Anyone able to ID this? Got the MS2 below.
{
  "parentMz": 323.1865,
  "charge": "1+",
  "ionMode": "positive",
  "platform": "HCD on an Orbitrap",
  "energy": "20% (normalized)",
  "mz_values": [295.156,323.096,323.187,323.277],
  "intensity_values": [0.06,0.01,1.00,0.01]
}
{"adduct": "[M+H]+", "formula": "C19H22N4O", "smiles": "O=C1CN(c2cc(C3CCC3)ncn2)CCN1Cc1ccccc1"}
